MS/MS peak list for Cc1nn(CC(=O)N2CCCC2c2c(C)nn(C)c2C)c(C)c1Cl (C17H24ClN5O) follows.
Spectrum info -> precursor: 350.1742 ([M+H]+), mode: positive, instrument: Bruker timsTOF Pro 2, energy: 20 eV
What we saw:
mz,intensity,formula
111.092,2,C6H11N2+
143.037,36,C6H8ClN2+
163.123,2,C10H15N2+
171.032,8,C7H8ClN2O+
240.090,100,C11H15ClN3O+
350.174,15,C17H25ClN5O+
CCS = 179.6
